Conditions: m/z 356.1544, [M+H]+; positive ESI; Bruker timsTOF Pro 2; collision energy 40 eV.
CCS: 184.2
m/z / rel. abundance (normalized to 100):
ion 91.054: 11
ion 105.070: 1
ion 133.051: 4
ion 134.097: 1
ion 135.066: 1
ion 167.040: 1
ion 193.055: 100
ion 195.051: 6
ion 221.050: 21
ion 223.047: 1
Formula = C18H21N5OS
Smiles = CCN(Cc1ccccc1)C(=O)C(C)Sc1ncnc2c1cnn2C
